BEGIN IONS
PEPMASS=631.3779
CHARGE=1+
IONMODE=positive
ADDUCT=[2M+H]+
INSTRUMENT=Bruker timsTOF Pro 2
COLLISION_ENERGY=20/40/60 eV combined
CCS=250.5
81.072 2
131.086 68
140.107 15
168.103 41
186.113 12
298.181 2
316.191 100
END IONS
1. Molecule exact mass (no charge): 315.1834
2. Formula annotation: C19H25NO3
3. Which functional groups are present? carboxylic acid; amide; benzene ring
4. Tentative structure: Cc1ccc2c(c1)C(NC(=O)CC1CCC(C(=O)O)CC1)CC2
5. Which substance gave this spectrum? 4-{[(6-methyl-2,3-dihydro-1H-inden-1-yl)carbamoyl]methyl}cyclohexane-1-carboxylic acid
